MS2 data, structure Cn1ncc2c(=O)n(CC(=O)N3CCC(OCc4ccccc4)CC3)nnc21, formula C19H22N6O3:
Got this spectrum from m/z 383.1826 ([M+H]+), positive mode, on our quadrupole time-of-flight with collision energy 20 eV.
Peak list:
Abundant, above 30% of base peak: m/z 91.0549 [C7H7+]; 192.0525 [C7H6N5O2+]; 192.1390 [C12H18NO+]; 383.1835 [C19H23N6O3+]
Less abundant, 5-30%: m/z 84.0812 [C5H10N+]; 100.0764 [C5H10NO+]; 109.0404; 164.0576 [C6H6N5O+]
Low abundance, below 5%: m/z 275.1247 [C12H15N6O2+]
Ion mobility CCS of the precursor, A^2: 187.9
